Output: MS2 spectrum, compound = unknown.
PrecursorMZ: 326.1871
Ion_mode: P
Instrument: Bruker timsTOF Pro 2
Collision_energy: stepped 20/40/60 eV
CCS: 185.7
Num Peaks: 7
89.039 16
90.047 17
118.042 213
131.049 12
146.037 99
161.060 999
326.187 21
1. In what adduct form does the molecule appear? [M+H]+
2. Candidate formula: C19H23N3O2
3. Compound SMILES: COc1ccc2oc(CN3CCC(Cc4cnn(C)c4)C3)cc2c1
